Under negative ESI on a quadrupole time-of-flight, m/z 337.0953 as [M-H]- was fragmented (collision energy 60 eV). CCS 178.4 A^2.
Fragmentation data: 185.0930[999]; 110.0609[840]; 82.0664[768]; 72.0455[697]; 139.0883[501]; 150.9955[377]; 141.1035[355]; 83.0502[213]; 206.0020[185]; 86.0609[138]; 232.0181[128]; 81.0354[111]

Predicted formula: C16H19ClN2O4. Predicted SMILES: CNC(=O)C1CCC(C(=O)O)N(C(=O)Cc2cccc(Cl)c2)C1.
